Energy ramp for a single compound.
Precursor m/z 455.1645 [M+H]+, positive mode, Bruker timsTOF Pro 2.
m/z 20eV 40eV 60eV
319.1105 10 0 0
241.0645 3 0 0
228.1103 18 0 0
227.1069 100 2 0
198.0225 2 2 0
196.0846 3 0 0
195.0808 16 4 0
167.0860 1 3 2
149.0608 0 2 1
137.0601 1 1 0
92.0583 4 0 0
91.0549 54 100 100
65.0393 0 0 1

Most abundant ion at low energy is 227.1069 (C15H15O2+); at high energy it is 91.0549 (C7H7+).
Fragments	227.1069 C15H15O2+, 195.0808 C14H11O+, 91.0549 C7H7+
Formula	C24H26N2O5S
Smiles	COc1cc(CN(C)C(=O)c2ccccc2NS(C)(=O)=O)ccc1OCc1ccccc1
